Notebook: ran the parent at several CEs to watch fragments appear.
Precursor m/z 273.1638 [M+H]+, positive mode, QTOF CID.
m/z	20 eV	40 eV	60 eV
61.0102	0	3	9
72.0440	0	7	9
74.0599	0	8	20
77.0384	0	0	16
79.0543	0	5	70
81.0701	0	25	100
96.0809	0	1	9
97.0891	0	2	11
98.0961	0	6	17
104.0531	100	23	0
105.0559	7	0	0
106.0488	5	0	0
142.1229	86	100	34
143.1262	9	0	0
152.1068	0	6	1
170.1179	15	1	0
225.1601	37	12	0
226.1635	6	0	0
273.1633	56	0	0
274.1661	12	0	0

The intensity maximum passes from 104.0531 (C4H10NS+) at low energy to 81.0701 (C6H9+) at high energy.
For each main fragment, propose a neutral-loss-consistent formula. 225.1601 C12H21N2O2+; 170.1179 C9H16NO2+; 142.1229 C8H16NO+; 104.0531 C4H10NS+; 98.0961 C6H12N+; 97.0891 C6H11N+; 81.0701 C6H9+; 79.0543 C6H7+. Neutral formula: C13H24N2O2S. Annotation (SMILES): CSCCC(N)C(=O)N1CCOC2(CCCC2)C1.
